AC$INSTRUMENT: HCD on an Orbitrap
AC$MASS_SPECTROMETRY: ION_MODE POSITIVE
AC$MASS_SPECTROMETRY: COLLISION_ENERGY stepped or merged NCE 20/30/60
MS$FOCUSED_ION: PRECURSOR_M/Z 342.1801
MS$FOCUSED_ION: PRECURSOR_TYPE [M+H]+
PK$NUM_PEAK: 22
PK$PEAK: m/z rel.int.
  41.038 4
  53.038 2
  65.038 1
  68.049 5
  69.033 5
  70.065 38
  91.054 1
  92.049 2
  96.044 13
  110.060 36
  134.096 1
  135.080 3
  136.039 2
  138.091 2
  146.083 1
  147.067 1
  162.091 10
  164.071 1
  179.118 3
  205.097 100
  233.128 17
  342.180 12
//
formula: C19H23N3O3
groups: urea, benzene ring, pyridine, pyrrolidine
smiles: C1(Oc2ccc(C)cn2)CCN(C(=O)Nc2ccccc2OCC)C1
